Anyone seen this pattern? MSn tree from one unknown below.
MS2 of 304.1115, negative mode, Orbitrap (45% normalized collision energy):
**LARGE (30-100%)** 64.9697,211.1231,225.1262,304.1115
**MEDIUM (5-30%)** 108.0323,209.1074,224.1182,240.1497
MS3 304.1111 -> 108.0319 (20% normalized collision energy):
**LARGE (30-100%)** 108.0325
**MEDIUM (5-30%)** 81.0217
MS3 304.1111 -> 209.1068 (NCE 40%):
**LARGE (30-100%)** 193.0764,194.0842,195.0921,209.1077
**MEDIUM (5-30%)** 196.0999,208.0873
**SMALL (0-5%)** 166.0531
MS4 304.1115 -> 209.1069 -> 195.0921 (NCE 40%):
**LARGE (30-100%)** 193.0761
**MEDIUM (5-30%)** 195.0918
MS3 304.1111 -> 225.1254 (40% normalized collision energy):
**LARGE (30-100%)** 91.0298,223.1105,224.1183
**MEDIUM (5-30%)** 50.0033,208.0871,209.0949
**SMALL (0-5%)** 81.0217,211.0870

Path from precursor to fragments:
C15H18N3O2S- -(CH5NO2S)-> C14H13N2- -(CH2)-> C13H11N2-
PRECURSOR_TYPE: [M-H]-. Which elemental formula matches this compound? C15H19N3O2S. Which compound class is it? Organoheterocyclic compounds > Pyridines and derivatives > Pyridinesulfonamides. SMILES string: c1ccc(Nc2ncccc2S(=O)(=O)NC)cc1C(C)C.
